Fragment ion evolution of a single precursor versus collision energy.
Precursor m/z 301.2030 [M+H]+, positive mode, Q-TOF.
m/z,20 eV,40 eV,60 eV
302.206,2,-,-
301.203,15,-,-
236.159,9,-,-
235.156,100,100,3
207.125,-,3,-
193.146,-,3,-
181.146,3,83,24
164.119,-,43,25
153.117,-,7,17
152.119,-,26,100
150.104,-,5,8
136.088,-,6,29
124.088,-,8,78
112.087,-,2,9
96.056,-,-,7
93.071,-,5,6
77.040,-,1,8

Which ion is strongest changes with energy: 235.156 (C12H19N4O+) at the low end, 152.119 (C8H14N3+) at the high end.
1. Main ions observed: 235.156 C12H19N4O+, 181.146 C9H17N4+, 164.119 C9H14N3+, 153.117 C9H15NO+, 152.119 C8H14N3+, 136.088 C7H10N3+, 124.088 C6H10N3+
2. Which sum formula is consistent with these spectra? C17H24N4O
3. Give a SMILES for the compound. CCn1cnnc1C1CCCN(C(=O)C2CC3C=CC2C3)C1
